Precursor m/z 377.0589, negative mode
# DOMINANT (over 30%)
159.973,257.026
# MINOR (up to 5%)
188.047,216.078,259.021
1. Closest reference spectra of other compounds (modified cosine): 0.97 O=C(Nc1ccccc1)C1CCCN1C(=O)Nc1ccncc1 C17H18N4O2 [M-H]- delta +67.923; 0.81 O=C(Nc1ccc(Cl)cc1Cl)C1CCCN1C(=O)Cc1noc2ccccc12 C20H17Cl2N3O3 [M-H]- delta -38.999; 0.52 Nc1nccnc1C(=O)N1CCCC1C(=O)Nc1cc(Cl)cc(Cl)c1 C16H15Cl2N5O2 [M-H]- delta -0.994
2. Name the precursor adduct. [M-H]-
3. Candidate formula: C17H16Cl2N4O2
4. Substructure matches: amide, urea, benzene ring, pyridine, pyrrolidine, aryl chloride
5. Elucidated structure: c1cc(NC(=O)N2CCCC2C(=O)Nc2cc(Cl)cc(Cl)c2)ccn1
6. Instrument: Bruker timsTOF Pro 2
7. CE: stepped 20/40/60 eV
8. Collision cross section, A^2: 243.2
